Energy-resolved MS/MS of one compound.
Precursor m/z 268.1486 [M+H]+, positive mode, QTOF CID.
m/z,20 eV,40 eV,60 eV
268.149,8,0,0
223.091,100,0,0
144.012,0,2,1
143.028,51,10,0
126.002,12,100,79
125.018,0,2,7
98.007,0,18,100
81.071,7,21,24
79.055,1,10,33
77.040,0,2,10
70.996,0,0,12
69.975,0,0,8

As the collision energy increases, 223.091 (C11H15N2OS+) gives way to 98.007 (C4H4NS+) as the dominant ion.
What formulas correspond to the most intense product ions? 223.091 C11H15N2OS+, 143.028 C5H7N2OS+, 126.002 C5H4NOS+, 98.007 C4H4NS+, 81.071 C6H9+, 79.055 C6H7+, 77.040 C6H5+. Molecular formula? C13H21N3OS. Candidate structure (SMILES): Cc1cc(C(=O)NC2CCC(N(C)C)CC2)ns1.
